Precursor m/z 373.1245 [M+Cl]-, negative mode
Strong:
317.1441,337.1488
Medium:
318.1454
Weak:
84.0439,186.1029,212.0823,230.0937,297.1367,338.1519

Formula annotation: C16H20F2N4O2
Deduce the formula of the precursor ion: C16H20ClF2N4O2-
Assigned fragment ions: 337.1488 C16H19F2N4O2-, 317.1441 C16H18FN4O2-, 297.1367 C16H17N4O2-
Functional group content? alcohol; urea; benzene ring; pyrazole
Propose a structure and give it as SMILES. Cc1ccc(-n2cc(NC(=O)N(CCO)CC(F)F)cn2)c(C)c1
Which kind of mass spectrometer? Bruker timsTOF Pro 2
Collision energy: 20 eV
CCS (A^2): 261.2
